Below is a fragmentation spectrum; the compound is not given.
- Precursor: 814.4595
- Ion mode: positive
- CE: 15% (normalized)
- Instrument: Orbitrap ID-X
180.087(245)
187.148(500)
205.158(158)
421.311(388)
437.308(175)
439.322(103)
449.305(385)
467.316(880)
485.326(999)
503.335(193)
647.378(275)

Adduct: [M+NH4]+
Formula: C41H64O15
Smiles: CC1(C=O)CCC2(C(=O)OC3OC(CO)C(O)C(O)C3O)CCC3(C)C(=CCC4C5(C)CC(O)C(OC6OCC(O)C(O)C6O)C(C)(CO)C5CCC43C)C2C1
